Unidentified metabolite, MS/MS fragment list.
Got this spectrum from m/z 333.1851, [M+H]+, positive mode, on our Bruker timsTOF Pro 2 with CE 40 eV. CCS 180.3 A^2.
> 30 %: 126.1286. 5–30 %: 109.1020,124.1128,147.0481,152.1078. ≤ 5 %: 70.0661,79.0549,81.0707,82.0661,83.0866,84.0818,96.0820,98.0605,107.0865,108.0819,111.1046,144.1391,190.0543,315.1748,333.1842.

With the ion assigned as [M+H]+, the free molecule has mass 333.1851 - 1.0073 = 332.1778.
Elemental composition C15H28N2O4S (+2.5 ppm, RDBE 3), picked from 35 formulas within 10 ppm.
Product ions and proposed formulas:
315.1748 C15H27N2O3S+, loss of water (H2O)
152.1078 C9H14NO+, loss of C6H15NO3S
147.0481 C6H11O2S+, loss of C9H18N2O2
126.1286 C8H16N+, loss of C7H13NO4S
124.1128 C8H14N+, loss of C7H15NO4S
109.1020 C8H13+, loss of C7H16N2O4S
82.0661 C5H8N+, loss of C10H21NO4S
81.0707 C6H9+, loss of C9H20N2O4S
Explained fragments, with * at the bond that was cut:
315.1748 *C(C)(C)CN(CC(*)(C)C)C(=O)NCC1CCCS(=O)(=O)C1
147.0481 *CC1CCCS(=O)(=O)C1
What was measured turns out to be CC1(C)CN(C(=O)NCC2CCCS(=O)(=O)C2)CC(C)(C)O1, i.e. C15H28N2O4S.
